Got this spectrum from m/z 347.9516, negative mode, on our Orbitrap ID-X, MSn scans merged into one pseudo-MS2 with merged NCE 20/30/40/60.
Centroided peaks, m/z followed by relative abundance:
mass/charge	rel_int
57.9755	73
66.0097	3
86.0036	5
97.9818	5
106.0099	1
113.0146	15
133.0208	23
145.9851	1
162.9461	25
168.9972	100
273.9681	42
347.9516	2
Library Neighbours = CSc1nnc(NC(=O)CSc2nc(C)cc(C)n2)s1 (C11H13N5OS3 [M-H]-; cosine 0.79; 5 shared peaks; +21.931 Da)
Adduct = [M-H]-
Formula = C11H9ClFN3OS3
Fragments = 273.9681 C9H6ClFN3S2-; 86.0036 C6N-; 57.9755 CNS-
Name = N-(3-chloro-4-fluorophenyl)-2-{[3-(methylsulfanyl)-1,2,4-thiadiazol-5-yl]sulfanyl}acetamide
Smiles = CSc1nsc(SCC(=O)Nc2ccc(F)c(Cl)c2)n1
